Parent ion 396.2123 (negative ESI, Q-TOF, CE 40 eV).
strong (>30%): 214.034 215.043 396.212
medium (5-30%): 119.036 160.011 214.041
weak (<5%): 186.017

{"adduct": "[M-H]-", "formula": "C18H26F3N7", "smiles": "CN1CCC(CNc2cc(C(F)(F)F)nc3ncnn23)(N2CCCCC2)CC1"}
